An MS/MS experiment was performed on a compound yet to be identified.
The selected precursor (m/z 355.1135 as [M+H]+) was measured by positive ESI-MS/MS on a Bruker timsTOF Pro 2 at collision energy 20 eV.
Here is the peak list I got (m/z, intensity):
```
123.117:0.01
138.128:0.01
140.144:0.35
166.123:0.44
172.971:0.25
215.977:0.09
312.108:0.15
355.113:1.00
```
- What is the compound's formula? C15H23BrN4O
- Compound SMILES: Cn1cc(Br)c(CNC(=O)N2CCC(C3CCCC3)C2)n1
